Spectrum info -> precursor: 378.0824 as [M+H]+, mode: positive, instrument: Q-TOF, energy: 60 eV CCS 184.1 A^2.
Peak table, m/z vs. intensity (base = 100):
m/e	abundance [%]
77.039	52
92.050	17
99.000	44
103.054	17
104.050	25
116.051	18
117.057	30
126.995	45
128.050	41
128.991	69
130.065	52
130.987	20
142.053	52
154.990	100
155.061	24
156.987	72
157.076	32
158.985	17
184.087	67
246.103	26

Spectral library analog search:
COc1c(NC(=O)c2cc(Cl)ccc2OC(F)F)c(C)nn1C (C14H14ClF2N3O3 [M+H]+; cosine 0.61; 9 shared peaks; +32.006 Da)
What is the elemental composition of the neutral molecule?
C18H14ClF2N3O2
Total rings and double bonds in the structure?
12
Output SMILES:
Cc1cn(-c2ccccc2)nc1NC(=O)c1cc(Cl)ccc1OC(F)F
